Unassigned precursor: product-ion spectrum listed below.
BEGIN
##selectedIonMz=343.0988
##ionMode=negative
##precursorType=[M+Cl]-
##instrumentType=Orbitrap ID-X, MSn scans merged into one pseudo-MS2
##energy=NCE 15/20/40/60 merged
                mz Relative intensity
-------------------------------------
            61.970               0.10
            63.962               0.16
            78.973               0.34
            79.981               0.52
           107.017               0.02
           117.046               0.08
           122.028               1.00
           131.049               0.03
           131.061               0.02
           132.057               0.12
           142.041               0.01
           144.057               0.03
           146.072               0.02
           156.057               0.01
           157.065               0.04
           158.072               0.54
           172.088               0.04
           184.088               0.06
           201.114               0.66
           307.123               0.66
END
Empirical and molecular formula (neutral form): C14H20N4O2S. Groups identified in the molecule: sulfonamide; benzene ring; piperazine; imidazole. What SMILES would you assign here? CCCS(=O)(=O)N1CCN(c2nc3ccccc3[nH]2)CC1.
